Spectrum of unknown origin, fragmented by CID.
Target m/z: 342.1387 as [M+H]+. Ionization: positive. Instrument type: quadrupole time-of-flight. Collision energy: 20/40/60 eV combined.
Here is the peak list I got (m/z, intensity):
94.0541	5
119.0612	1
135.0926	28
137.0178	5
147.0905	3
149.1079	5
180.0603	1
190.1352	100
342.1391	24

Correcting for [M+H]+, the parent compound comes out at 342.1387 - 1.0073 = 341.1314 Da.
Taking C17H19N5OS from the 54 candidates at 10 ppm (+1.1 ppm error, RDBE 11).
What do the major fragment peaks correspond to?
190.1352 C11H16N3+, loss of C6H4N2OS
149.1079 C9H13N2+, loss of C8H7N3OS
147.0905 C9H11N2+, loss of C8H9N3OS
137.0178 C6H5N2S+, loss of C11H15N3O
135.0926 C8H11N2+, loss of C9H9N3OS
94.0541 C5H6N2+, loss of C12H14N3OS
Which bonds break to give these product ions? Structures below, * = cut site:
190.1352 *C(C)N1CCc2c(ncn2C2CC2)C1
149.1079 *CCc1c(C*)ncn1C1CC1
147.0905 *CCc1c(C*)ncn1C1CC1
Identification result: 5-(1-{1-cyclopropyl-1H,4H,5H,6H,7H-imidazo[4,5-c]pyridin-5-yl}ethyl)-3-(thiophen-2-yl)-1,2,4-oxadiazole (C17H19N5OS) with SMILES CC(c1nc(-c2cccs2)no1)N1CCc2c(ncn2C2CC2)C1.
